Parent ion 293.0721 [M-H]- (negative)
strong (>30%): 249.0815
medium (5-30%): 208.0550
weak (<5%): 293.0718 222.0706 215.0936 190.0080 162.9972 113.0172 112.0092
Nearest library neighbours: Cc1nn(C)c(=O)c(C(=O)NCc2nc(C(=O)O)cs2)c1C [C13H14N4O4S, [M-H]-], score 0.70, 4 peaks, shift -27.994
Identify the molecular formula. C12H14N4O3S
Elemental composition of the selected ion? C12H13N4O3S-
Any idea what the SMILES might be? N(Cc1nc(C(=O)O)cs1)C(=O)c1cnn(CCC)c1
MS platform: Bruker timsTOF Pro 2
Collision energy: 20 eV
CCS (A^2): 166.7
